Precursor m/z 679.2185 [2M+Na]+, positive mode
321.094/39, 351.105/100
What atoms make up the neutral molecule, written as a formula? C16H21FO4S. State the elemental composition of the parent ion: C32H42F2NaO8S2+. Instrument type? Bruker timsTOF Pro 2. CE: 40 eV. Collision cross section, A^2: 240.9.
